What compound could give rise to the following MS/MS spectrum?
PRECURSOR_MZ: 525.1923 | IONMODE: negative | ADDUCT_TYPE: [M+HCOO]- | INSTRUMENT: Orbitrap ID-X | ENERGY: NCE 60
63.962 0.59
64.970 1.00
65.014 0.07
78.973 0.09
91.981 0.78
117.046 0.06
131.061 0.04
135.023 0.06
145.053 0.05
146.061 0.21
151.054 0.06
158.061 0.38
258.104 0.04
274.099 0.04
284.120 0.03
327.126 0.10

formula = C24H28N6O3S
smiles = N(CCN(C)C)S(=O)(=O)Cc1cccc(Nc2nccc(Oc3ccc4[nH]c(C)cc4c3)n2)c1
name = Sulfatinib
